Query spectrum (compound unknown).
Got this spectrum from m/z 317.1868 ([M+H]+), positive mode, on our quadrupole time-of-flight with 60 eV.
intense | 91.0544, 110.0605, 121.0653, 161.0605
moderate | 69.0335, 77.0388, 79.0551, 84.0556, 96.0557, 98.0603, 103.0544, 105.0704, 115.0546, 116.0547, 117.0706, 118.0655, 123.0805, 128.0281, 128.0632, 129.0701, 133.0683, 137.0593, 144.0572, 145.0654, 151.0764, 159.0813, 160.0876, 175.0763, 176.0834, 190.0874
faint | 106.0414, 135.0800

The [M+H]+ assignment implies a neutral mass of 317.1868 - 1.0073 = 316.1795 Da.
10 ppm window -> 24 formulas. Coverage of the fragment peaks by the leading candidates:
C11H24N8OS +0.5 ppm, 83%
C18H24N2O3 +2.6 ppm, 89%
C11H21FN8O2 +7.5 ppm, 76%
The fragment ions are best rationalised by C18H24N2O3 (delta +2.6 ppm, RDBE 8).
What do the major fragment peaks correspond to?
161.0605 C10H9O2+, loss of C8H16N2O
121.0653 C8H9O+, loss of C10H16N2O2
110.0605 C6H8NO+, loss of C12H17NO2
98.0603 C5H8NO+, loss of C13H17NO2
91.0544 C7H7+, loss of C11H18N2O3; benzyl/tropylium
Rough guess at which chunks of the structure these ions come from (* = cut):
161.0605 *CC(*)c1cc(OC)ccc1OC
110.0605 *Cc1nc(C)c(C)o1
98.0603 *c1nc(C)c(C)o1
Final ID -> COc1ccc(OC)c(C2CCCN2Cc2nc(C)c(C)o2)c1 | C18H24N2O3
